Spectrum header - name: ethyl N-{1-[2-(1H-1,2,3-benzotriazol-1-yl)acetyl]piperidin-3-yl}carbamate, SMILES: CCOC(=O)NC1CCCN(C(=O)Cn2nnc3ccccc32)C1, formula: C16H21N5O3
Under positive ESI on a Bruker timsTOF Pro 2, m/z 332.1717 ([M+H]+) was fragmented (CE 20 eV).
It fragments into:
high (above 30% of base peak): 171.114 / 213.124 / 258.124 / 304.166 | mid (5-30%): 84.081 / 125.084 / 139.087 / 185.092 / 185.129 / 215.119 / 286.129 / 332.172
